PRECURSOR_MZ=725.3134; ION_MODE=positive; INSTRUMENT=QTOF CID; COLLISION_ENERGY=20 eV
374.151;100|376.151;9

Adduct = [2M+Na]+
Neutral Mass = 351.1617
Formula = C17H25N3O3S
Precursor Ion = C34H50N6NaO6S2+
